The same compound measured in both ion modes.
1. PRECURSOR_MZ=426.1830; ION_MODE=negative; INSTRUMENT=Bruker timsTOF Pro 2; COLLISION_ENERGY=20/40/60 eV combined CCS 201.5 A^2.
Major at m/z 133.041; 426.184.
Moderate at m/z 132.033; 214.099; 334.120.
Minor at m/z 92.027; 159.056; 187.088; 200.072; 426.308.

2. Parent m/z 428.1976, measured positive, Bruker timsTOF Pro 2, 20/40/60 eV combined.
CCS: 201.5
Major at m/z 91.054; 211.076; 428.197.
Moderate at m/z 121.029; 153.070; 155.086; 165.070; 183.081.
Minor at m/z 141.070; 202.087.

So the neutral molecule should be 427.1903 from 426.1830 as [M-H]-, 427.1903 from 428.1976 as [M+H]+.
Formula	C26H25N3O3
Fragments	from the [M-H]- precursor, 334.120 C19H16N3O3-; 214.099 C12H12N3O-; 200.072 C12H10NO2-; 133.041 C7H5N2O-; 132.033 C7H4N2O-
Smiles	O=C(c1cccc(OCc2ccccc2)c1)N1CCC(n2c(=O)[nH]c3ccccc32)CC1
